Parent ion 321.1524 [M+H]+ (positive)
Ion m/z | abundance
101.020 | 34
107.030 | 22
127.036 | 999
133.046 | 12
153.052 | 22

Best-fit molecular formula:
C16H18F2N4O
Going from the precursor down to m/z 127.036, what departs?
C9H14N4O
Enter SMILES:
O=C(Cn1ccnn1)NCC1(c2ccc(F)cc2F)CCCC1
Instrument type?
Bruker timsTOF Pro 2
Energy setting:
60 eV
CCS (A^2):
174.9
